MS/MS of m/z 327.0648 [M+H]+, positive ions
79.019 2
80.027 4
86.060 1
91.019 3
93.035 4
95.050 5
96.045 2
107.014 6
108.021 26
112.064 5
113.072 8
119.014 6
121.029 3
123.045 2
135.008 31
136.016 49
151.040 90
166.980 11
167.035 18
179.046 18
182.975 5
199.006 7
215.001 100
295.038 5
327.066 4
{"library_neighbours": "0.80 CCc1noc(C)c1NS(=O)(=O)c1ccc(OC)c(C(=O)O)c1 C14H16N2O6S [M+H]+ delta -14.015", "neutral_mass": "326.0573", "candidate_formulas": "C13H14N2O6S (+0.8 ppm), C8H17F3N2O4S2 (-2.0 ppm), C8H15ClN6O4S (+3.4 ppm); 103 CHNOPSFCl formulas within 10 ppm", "formula": "C13H14N2O6S", "name": "methyl 5-[(3,5-dimethyl-1,2-oxazol-4-yl)sulfamoyl]-2-hydroxybenzoate", "smiles": "O=S(=O)(Nc1c(C)noc1C)c1ccc(O)c(C(=O)OC)c1", "instrument": "Bruker timsTOF Pro 2", "collision_energy": "20/40/60 eV combined", "ccs": "174.3"}
